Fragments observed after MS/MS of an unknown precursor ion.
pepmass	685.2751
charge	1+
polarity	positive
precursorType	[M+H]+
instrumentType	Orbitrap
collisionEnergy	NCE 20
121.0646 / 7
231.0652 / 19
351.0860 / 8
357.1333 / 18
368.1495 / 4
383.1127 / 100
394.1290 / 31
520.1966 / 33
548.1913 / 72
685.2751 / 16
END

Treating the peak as [M+H]+ leaves a neutral of 685.2751 - 1.0073 = 684.2678 Da.
At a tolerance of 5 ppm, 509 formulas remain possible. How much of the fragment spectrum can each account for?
C28H38F2N8O10 -0.1 ppm, 100%
C38H39F2N4O4P +0.2 ppm, 100%
C30H41ClF3N8O3P -0.2 ppm, 100%
C36H42F2N2O7S -0.4 ppm, 100%
C38H40N2O10 -0.7 ppm, 100%
Rather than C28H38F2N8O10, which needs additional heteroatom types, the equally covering C38H40N2O10 is selected (-0.7 ppm, RDBE 20).
Peak-by-peak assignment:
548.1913 C30H30NO9+, loss of C8H11NO
520.1966 C29H30NO8+, loss of C9H11NO2
394.1290 C22H20NO6+, loss of C16H21NO4
383.1127 C21H19O7+, loss of C17H22N2O3
231.0652 C13H11O4+, loss of C25H30N2O6
Answer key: C38H40N2O10 (C38H40N2O10); SMILES COc1c(O)c(OC)cc2c1C(c1cc(OC)c(O)c(OC)c1)C(C(=O)NCCc1ccc(O)cc1)C(C(=O)NCCc1ccc(O)cc1)=C2
Biosynthetic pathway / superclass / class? Shikimates and Phenylpropanoids > Lignans > Arylnaphthalene and aryltetralin lignans
Where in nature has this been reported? Monascus pilosus, Litsea hypophaea
